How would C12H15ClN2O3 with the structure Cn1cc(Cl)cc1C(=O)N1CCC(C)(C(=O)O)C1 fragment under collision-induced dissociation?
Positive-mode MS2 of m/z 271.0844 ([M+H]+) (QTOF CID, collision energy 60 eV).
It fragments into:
strong (>30%): 78.034 79.042 87.000 114.011 142.006
medium (5-30%): 72.984 111.995
weak (<5%): 82.066 84.082 100.979
